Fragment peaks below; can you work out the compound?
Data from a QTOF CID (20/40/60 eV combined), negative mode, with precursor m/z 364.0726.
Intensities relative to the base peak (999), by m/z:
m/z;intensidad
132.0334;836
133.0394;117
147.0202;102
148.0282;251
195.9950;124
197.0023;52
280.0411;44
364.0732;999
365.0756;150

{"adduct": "[M-H]-", "formula": "C14H15N5O5S", "groups": "alcohol, sulfonamide, benzene ring, pyrrolidine, imidazole", "smiles": "Cc1noc(C2CC(O)CN2S(=O)(=O)c2ccc3[nH]c(=O)[nH]c3c2)n1"}
